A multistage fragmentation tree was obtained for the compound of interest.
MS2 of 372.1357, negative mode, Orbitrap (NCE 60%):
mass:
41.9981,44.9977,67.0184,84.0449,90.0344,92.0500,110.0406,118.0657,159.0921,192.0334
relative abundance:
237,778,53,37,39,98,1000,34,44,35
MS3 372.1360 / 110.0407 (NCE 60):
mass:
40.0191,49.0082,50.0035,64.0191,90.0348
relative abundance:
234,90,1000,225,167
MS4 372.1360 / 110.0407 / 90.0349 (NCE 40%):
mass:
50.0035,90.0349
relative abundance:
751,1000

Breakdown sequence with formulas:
C19H19FN3O4-, minus C13H14N2O4 gives C6H5FN-, minus FH gives C6H4N-
adduct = [M+HCOO]-
formula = C18H18FN3O2
smiles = c1ccc(NC(=O)NC2CCCN(c3ccccc3)C2=O)cc1F
